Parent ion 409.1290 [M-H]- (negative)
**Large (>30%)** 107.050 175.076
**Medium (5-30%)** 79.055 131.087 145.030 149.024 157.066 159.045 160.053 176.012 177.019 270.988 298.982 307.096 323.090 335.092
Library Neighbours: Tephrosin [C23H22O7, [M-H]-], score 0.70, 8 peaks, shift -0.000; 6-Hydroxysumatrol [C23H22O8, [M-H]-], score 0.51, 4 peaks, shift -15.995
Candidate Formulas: C23H22O7 (-0.7 ppm), C13H28FO11P (+2.3 ppm), C21H28Cl2N2S (+3.1 ppm), C22H20F2N4S (-3.4 ppm), C19H30Cl2FO2P (+4.5 ppm); 93 CHNOPSFCl formulas within 5 ppm
Formula: C23H22O7
Fragments: 175.076 C11H11O2-, 159.045 C10H7O2-, 149.024 C8H5O3-, 107.050 C7H7O-, 79.055 C6H7-
Rdbe: 13
Instrument: Orbitrap ID-X
Collision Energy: NCE 60%
